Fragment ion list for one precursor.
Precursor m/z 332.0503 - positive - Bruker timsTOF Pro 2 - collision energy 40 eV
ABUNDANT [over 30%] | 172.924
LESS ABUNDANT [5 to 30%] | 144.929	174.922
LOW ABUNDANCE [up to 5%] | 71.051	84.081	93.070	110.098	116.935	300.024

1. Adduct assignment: [M+H]+
2. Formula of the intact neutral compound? C13H18BrNO4
3. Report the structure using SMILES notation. COCC1CN(C(=O)c2coc(Br)c2)CC(C)(C)O1
